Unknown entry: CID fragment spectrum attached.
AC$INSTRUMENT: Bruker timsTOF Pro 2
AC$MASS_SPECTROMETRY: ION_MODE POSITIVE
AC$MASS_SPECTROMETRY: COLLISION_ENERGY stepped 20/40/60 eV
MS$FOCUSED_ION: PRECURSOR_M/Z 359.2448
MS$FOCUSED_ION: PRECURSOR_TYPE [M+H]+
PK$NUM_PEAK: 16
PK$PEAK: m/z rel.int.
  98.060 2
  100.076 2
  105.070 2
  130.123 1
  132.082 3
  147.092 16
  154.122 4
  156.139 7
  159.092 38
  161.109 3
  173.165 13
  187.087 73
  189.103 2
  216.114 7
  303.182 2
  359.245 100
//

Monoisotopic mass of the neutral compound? 358.2369. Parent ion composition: C20H31N4O2+. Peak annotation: 187.087 C11H11N2O+, 159.092 C10H11N2+, 147.092 C9H11N2+. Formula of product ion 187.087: C11H11N2O+. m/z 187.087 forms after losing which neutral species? C9H20N2O. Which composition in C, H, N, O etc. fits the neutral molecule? C20H30N4O2. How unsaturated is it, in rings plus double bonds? 8. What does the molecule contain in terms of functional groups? amide; tertiary amine; benzene ring; morpholine; imidazole. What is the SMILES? Cc1cc2ncn(CC(=O)NCC3CN(CC(C)C)CCO3)c2cc1C. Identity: 2-(5,6-dimethyl-1H-1,3-benzodiazol-1-yl)-N-{[4-(2-methylpropyl)morpholin-2-yl]methyl}acetamide.
